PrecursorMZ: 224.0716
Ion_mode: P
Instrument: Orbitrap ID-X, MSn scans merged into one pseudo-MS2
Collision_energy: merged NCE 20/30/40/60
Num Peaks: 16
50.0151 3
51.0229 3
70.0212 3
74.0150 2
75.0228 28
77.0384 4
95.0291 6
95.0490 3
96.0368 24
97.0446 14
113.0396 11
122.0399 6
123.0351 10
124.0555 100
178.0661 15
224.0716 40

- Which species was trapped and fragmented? [M+H]+
- Best-fit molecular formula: C11H10FNO3
- Suggested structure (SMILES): O=C(O)C1CC(=O)N(c2ccc(F)cc2)C1
